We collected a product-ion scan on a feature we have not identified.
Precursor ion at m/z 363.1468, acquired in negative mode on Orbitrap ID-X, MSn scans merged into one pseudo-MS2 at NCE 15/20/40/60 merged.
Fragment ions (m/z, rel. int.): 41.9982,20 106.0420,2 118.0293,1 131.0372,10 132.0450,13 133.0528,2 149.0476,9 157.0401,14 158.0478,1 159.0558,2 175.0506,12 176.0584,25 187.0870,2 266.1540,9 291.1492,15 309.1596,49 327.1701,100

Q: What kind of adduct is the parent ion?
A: [M+Cl]-
Q: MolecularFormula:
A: C19H24N2O3
Q: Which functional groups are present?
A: amide; phenol; alcohol; secondary amine; benzene ring
Q: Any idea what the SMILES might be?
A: c1c(C(O)CNC(C)CCc2ccccc2)ccc(O)c1C(N)=O
Q: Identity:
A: labetalol
